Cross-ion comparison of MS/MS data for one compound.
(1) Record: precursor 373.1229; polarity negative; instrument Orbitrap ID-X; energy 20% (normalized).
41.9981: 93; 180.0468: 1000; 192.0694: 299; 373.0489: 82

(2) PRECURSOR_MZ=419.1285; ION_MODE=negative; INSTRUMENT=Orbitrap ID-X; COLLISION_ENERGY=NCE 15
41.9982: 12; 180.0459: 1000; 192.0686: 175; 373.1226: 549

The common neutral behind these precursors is 374.1302 from 373.1229 as [M-H]-; 374.1303 from 419.1285 as [M+HCOO]-.
formula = C17H16F2N6O2
fragments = from the [M+HCOO]- precursor, 373.1226 C17H15F2N6O2-, 192.0686 C8H7FN5-
smiles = Cc1nnnn1-c1cc(NC(=O)NCC(O)c2ccc(F)cc2)ccc1F
